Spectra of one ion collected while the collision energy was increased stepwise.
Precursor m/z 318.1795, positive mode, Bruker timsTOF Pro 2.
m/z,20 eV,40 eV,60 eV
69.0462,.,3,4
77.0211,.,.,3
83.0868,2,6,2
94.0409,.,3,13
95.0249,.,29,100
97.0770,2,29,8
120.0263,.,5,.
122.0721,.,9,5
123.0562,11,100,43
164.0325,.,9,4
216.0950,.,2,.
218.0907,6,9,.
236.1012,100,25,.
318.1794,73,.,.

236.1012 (C9H13F3N3O+) rules the low-energy spectrum, and 95.0249 (C4H3N2O+) rules the high-energy one.
ADDUCT: [M+H]+
FRAGMENTS: 236.1012 C9H13F3N3O+, 123.0562 C6H7N2O+, 97.0770 C5H9N2+, 95.0249 C4H3N2O+
FORMULA: C15H22F3N3O
SMILES: O=C(c1cnn(CC)c1)N(CCC(F)(F)F)C1CCCCC1
NAME: N-cyclohexyl-1-ethyl-N-(3,3,3-trifluoropropyl)-1H-pyrazole-4-carboxamide
